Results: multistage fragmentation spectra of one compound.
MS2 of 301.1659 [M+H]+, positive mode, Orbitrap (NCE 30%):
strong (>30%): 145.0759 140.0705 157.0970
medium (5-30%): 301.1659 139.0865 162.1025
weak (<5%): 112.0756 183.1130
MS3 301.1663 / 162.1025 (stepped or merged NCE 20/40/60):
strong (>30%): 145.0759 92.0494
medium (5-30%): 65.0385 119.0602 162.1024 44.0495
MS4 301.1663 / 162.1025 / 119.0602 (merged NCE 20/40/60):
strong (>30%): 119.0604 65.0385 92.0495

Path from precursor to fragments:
C16H21N4O2+, minus C7H9NO2 gives C9H12N3+, minus C2H5N gives C7H7N2+
Q: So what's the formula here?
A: C16H20N4O2
Q: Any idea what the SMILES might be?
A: CC(NC(=O)C1CCN(C)C(=O)C1)c1nc2ccccc2[nH]1
